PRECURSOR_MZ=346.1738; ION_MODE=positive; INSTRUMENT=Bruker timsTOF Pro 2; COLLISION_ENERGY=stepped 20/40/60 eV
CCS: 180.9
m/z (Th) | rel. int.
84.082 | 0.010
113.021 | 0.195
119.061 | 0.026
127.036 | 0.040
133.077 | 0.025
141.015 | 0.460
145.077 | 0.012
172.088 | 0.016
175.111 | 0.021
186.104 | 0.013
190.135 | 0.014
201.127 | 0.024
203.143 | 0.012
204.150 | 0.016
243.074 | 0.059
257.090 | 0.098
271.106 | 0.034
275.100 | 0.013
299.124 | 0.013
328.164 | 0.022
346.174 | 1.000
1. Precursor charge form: [M+H]+
2. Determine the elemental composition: C19H21F2N3O
3. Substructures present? amide, tertiary amine, aniline nitrogen, benzene ring, piperazine, aryl fluoride
4. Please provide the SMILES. CCN1CCN(c2ccccc2NC(=O)c2ccc(F)c(F)c2)CC1
